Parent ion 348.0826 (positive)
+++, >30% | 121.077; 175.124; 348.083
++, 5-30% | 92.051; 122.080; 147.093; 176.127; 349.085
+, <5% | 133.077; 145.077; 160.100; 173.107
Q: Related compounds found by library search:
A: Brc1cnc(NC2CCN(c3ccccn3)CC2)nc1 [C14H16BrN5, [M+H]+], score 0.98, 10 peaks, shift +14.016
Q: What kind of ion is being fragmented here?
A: [M+H]+
Q: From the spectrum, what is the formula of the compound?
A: C15H18BrN5
Q: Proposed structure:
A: Cc1ccc(N2CCC(Nc3ncc(Br)cn3)CC2)nc1
Q: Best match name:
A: 5-bromo-N-[1-(5-methylpyridin-2-yl)piperidin-4-yl]pyrimidin-2-amine
Q: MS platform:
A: Bruker timsTOF Pro 2
Q: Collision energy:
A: 20/40/60 eV combined
Q: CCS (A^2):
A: 180.2
